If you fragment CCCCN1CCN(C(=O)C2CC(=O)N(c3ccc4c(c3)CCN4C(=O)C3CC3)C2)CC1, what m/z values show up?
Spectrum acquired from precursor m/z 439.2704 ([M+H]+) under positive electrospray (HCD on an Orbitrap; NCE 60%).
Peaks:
abundant: [215.1180 [C13H15N2O+]	147.0916 [C9H11N2+]]
less abundant: [197.1649 [C11H21N2O+]	154.1226 [C9H16NO+]	225.1599 [C12H21N2O2+]]
low abundance: [120.0807 [C8H10N+]	141.1386 [C8H17N2+]	69.0333 [C4H5O+]	143.1543 [C8H19N2+]]
